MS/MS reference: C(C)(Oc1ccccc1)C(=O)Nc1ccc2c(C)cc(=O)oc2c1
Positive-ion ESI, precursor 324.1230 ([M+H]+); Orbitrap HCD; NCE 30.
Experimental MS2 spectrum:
324.123|49; 231.089|32; 230.081|100; 216.065|3; 202.086|52; 188.083|3; 176.070|30; 175.063|7; 121.064|20
